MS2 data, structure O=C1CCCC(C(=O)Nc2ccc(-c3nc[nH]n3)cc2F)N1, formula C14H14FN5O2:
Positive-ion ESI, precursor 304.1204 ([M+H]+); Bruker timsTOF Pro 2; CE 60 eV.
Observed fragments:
179.073: 74 (C8H8FN4+) | 159.067: 7 (C8H7N4+) | 152.062: 100 | 137.051: 60 (C7H6FN2+) | 136.043: 31 (C7H5FN2+) | 132.056: 24 | 125.051: 34 | 124.056: 18 (C7H7FN+) | 110.040: 57 (C6H5FN+) | 105.046: 18 | 98.061: 47 (C5H8NO+) | 90.035: 25 | 83.030: 11 | 70.066: 26 (C4H8N+)
CCS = 178.2
